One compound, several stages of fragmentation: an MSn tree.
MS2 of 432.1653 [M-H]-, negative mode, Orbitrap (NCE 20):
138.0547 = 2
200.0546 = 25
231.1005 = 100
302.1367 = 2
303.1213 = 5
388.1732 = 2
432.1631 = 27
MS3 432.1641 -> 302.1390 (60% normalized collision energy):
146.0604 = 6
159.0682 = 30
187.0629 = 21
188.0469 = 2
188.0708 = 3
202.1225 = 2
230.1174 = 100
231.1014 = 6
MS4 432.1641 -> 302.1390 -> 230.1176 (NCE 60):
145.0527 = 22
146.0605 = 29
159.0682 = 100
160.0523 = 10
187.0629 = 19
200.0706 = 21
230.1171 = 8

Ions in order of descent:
C22H26NO8- -(C5H6O4)-> C17H20NO4- -(C3H4O2)-> C14H16NO2-
What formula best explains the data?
C22H27NO8
To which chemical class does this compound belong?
Carboxylic acids and derivatives
Name:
EiM07-16994
Resolved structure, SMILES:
CCCCc1cc(=O)oc2c(C)c(OC(C)C(=O)NC(CCC(=O)O)C(=O)O)ccc12
